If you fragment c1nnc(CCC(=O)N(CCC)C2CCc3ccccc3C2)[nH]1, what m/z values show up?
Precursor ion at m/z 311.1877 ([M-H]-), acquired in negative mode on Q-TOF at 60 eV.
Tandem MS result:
81.0339 39
94.0410 100
95.0252 15
96.0571 5
119.0351 5
120.0432 2
122.0348 53
